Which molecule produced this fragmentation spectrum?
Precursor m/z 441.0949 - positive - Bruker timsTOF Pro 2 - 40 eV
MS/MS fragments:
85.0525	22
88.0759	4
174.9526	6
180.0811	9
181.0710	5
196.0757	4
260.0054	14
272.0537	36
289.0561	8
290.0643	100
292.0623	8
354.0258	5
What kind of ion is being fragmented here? [M+H]+
Empirical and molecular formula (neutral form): C22H20N2O4S2
Elucidated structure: O=C(Nc1ccc2c(c1)Cc1ccccc1-2)c1sccc1S(=O)(=O)N1CCOCC1
Proposed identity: N-(9H-fluoren-2-yl)-3-(morpholine-4-sulfonyl)thiophene-2-carboxamide
